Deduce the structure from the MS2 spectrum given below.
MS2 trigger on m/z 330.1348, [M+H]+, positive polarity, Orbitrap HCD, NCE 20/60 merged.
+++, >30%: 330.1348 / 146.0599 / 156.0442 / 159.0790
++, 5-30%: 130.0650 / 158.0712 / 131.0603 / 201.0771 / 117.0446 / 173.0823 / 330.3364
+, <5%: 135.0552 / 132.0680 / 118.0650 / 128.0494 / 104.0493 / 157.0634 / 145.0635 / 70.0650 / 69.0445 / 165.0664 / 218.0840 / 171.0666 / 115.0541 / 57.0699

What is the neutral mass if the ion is [M+H]+? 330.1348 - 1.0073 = 329.1275 Da.
A 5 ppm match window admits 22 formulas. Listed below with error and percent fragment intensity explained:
C19H15N5O -0.4 ppm, 99%
C11H19N7O3S +1.6 ppm, 77%
C16H16FN5O2 -3.9 ppm, 99%
C8H18ClF2N9O -4.8 ppm, 82%
Result: C19H15N5O (-0.4 ppm, RDBE 15). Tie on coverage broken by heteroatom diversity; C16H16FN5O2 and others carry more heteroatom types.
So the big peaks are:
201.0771 C10H9N4O+, loss of C9H7N
159.0790 C9H9N3+, loss of C10H7N2O
158.0712 C9H8N3+, loss of C10H8N2O
156.0442 C10H6NO+, loss of C9H10N4
130.0650 C9H8N+, loss of C10H8N4O
Q: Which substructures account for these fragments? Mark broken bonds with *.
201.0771 *C(=O)NCc1ccnc(-n2ccnc2)c1
159.0790 *Cc1ccnc(-n2ccnc2)c1
158.0712 *Cc1ccnc(-n2ccnc2)c1
156.0442 *C(=O)c1cncc2ccccc12
Output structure O=C(NCc1ccnc(-n2ccnc2)c1)c1cncc2ccccc12, formula C19H15N5O.
